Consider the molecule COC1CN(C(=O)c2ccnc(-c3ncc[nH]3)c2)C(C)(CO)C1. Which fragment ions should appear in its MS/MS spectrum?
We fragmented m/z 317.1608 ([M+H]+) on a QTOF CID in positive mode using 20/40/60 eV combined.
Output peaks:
# above 30% of base peak
144.056 317.161
# 5-30%
117.045 172.052 189.078 245.104 285.135 299.151
CCS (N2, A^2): 171.2
